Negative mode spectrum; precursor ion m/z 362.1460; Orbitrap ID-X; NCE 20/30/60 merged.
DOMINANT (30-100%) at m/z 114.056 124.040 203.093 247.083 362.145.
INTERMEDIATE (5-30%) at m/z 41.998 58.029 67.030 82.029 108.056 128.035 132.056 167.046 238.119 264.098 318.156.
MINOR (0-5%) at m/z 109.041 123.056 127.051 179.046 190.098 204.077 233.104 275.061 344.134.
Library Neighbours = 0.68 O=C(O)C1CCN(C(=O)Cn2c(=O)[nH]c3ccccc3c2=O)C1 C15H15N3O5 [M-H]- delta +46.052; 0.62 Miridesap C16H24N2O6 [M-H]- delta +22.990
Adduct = [M-H]-
Neutral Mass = 363.1543
Candidate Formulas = C16H21N5O5 (-2.7 ppm), C9H26FN7O3S2 (+2.8 ppm), C10H26ClN5O7 (+3.3 ppm), C11H25Cl2F2N7 (+4.5 ppm), C12H22F5N5S (+4.6 ppm); 33 CHNOPSFCl formulas within 5 ppm
Formula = C16H21N5O5
Class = Organic Polymers > Polypeptides
Name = Pglu-his-pro
Smiles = O=C1CCC(C(=O)NC(Cc2cnc[nH]2)C(=O)N2CCCC2C(=O)O)N1
